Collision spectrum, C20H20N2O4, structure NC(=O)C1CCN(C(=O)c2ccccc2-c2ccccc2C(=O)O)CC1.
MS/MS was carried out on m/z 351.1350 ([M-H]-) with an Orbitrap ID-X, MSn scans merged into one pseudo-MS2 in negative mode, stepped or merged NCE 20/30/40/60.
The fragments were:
high (> 30 %): 41.9983, 127.0875, 351.1345 | mid (5–30 %): 125.0720, 307.1448 | low (≤ 5 %): 196.0764
